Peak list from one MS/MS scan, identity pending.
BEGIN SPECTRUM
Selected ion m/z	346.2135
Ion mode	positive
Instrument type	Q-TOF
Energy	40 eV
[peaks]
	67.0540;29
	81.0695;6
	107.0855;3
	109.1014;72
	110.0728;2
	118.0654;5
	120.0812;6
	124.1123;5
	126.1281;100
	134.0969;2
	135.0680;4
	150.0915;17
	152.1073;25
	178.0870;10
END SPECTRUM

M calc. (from [M+H]+): 346.2135 - 1.0073 = 345.2062 Da
Considering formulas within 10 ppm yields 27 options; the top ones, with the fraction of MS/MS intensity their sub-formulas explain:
C12H27N9OS +0.9 ppm, 100%
C19H27N3O3 +2.8 ppm, 100%
C13H28N7O2P +5.8 ppm, 100%
C12H24FN9O2 +7.3 ppm, 100%
Candidate C19H27N3O3 preferred (+2.8 ppm, RDBE 8); candidates such as C12H27N9OS achieve the same coverage only with more heteroatom kinds.
MS2 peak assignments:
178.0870 C10H12NO2+, loss of C9H16N2O
152.1073 C9H14NO+, loss of C10H14N2O2
150.0915 C9H12NO+, loss of C10H16N2O2
126.1281 C8H16N+, loss of C11H12N2O3
120.0812 C8H10N+, loss of C11H18N2O3
118.0654 C8H8N+, loss of C11H20N2O3
109.1014 C8H13+, loss of C11H15N3O3
81.0695 C6H9+, loss of C13H19N3O3
67.0540 C5H7+, loss of C14H21N3O3
Which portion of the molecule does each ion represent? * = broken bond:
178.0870 *Cc1cccc(NC(=O)COC)c1
152.1073 *C(=O)N1CCCC2CCCC21
150.0915 *C(=O)N1CCCC2CCCC21
126.1281 *N1CCCC2CCCC21
Candidate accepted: COCC(=O)Nc1cccc(CNC(=O)N2CCCC3CCCC32)c1, C19H27N3O3.
